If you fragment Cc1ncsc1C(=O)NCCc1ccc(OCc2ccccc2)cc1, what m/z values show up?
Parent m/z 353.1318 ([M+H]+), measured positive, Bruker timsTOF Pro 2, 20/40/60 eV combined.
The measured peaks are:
91.055:100 353.132:59 120.057:41 99.014:30 126.001:25 100.022:18 143.028:12 190.069:10 211.112:10 119.050:5 113.030:4 73.011:4
Ion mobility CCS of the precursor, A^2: 173.5
